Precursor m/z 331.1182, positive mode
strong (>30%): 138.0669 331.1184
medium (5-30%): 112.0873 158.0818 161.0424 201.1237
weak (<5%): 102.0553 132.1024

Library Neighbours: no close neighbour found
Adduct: [M+H]+
Formula: C14H14F4N4O
Precursor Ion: C14H15F4N4O+
Fragments: 138.0669 C6H8N3O+; 112.0873 C5H10N3+
Smiles: n1(C)nc(C)cc1NC(=O)NC(c1ccc(F)cc1)C(F)(F)F
Instrument: Bruker timsTOF Pro 2
Collision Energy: 20 eV
Ccs: 176.0
